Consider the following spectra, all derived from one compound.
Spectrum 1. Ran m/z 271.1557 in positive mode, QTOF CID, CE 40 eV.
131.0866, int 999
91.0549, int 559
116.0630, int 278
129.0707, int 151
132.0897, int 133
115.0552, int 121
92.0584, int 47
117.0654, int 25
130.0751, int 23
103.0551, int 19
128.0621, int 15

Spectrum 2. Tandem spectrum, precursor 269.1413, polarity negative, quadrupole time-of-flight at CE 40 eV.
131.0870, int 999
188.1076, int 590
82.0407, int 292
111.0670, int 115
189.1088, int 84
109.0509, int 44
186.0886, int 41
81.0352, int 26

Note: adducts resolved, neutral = 270.1484 from 271.1557 as [M+H]+, 270.1486 from 269.1413 as [M-H]-.
Formula	C15H18N4O
Fragments	from the [M-H]- precursor, 188.1076 C12H14NO-, 131.0870 C10H11-, 111.0670 C4H7N4-, 109.0509 C4H5N4-, 82.0407 C3H4N3-
Smiles	Cc1cccc(C2(C(=O)N(C)Cc3nnc[nH]3)CC2)c1
Name	N-methyl-1-(3-methylphenyl)-N-[(4H-1,2,4-triazol-3-yl)methyl]cyclopropane-1-carboxamide
